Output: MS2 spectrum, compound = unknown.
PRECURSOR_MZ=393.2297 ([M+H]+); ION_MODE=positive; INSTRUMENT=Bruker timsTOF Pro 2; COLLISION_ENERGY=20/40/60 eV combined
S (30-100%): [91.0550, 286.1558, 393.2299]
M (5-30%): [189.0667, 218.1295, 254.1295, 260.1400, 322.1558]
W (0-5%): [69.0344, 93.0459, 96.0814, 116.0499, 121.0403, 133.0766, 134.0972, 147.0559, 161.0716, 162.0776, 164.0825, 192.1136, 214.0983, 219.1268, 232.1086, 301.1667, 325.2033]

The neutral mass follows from [M+H]+ as 393.2297 - 1.0073 = 392.2224 Da.
Even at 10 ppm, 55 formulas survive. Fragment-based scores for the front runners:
C23H28N4O2 +3.1 ppm, 98%
C13H26F2N10O2 +4.1 ppm, 92%
C16H25FN10O +7.0 ppm, 94%
Final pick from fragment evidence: C23H28N4O2, at +3.1 ppm, RDBE 12.
Fragment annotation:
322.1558 C19H20N3O2+, loss of C4H9N
286.1558 C16H20N3O2+, loss of C7H9N
260.1400 C14H18N3O2+, loss of C9H11N
254.1295 C15H16N3O+, loss of C8H13NO
218.1295 C12H16N3O+, loss of C11H13NO
189.0667 C10H9N2O2+, loss of C13H20N2
91.0550 C7H7+, loss of C16H22N4O2; benzyl/tropylium
Portions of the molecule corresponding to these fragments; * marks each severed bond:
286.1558 *CCN(CC(*)(C)C)C(=O)c1ccnc(NC(=O)C2CC2)c1
260.1400 *N(CC(*)(C)C)C(=O)c1ccnc(NC(=O)C2CC2)c1
218.1295 *c1cc(C(=O)N2CCN(*)C(C)(C)C2)ccn1
189.0667 *C(=O)c1ccnc(NC(=O)C2CC2)c1
With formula C23H28N4O2, the structure that explains the spectrum is CC1(C)CN(C(=O)c2ccnc(NC(=O)C3CC3)c2)CCN1Cc1ccccc1.
